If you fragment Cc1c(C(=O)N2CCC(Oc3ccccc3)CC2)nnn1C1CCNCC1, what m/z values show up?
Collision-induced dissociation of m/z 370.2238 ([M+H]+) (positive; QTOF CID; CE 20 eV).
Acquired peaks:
s (30-100%): 287.154, 342.219, 370.225 [C20H28N5O2+] | m (5-30%): 82.066 [C5H8N+], 84.082 [C5H10N+], 165.103, 167.119, 259.145
CCS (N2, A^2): 208.3
